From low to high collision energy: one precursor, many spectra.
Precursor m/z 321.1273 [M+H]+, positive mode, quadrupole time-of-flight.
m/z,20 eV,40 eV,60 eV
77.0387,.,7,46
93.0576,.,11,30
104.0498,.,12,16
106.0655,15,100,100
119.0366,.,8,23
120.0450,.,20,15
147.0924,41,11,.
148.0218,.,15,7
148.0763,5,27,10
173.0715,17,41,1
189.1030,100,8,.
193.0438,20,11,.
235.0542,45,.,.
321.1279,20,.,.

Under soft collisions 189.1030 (C11H13N2O+) leads; under hard collisions 106.0655 (C7H8N+) leads.
FRAGMENTS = 235.0542 C11H11N2O2S+; 193.0438 C9H9N2OS+; 189.1030 C11H13N2O+; 173.0715 C10H9N2O+; 148.0763 C9H10NO+; 147.0924 C9H11N2+; 120.0450 C7H6NO+; 119.0366 C7H5NO+
FORMULA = C16H20N2O3S
SMILES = N#CCCN(C(=O)CS(=O)(=O)C1CCCC1)c1ccccc1
